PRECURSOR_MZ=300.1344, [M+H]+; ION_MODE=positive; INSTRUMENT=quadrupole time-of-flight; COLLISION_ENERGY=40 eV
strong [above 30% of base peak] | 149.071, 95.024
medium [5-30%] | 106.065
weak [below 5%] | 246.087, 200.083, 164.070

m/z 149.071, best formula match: C8H9N2O+
What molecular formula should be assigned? C16H17N3O3
Best-matching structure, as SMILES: O=C(O)Cc1ccc(NC(=O)c2cnn(CC3CC3)c2)cc1
